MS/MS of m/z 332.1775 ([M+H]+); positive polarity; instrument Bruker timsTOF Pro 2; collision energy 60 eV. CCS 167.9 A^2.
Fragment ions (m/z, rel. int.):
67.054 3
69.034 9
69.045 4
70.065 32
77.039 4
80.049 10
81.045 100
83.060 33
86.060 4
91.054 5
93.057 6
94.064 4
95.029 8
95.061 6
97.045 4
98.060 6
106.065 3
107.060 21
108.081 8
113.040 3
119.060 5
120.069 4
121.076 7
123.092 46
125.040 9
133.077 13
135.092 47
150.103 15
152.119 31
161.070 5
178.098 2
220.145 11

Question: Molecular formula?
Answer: C18H22FN3O2
Question: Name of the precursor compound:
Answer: 4-(3-fluorophenoxy)-1-[3-(1H-pyrazol-5-yl)piperidin-1-yl]butan-1-one
Question: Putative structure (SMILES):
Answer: O=C(CCCOc1cccc(F)c1)N1CCCC(c2ccn[nH]2)C1
